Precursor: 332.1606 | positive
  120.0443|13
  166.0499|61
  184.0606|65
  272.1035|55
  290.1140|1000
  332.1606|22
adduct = [M+H]+
candidate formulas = C17H21N3O4 (+0.4 ppm), C17H27ClFNS (-1.1 ppm), C10H21N9O2S (-1.7 ppm), C14H25ClF3NO2 (+2.2 ppm), C9H25N5O6S (+2.3 ppm); 22 CHNOPSFCl formulas within 5 ppm
formula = C17H21N3O4
precursor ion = C17H22N3O4+
fragments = 290.1140 C14H16N3O4+; 272.1035 C14H14N3O3+; 166.0499 C8H8NO3+
smiles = CC(C)Oc1cc(CNC(=O)c2ncoc2C2CCCO2)ccn1
instrument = Orbitrap ID-X
collision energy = 20% (normalized)
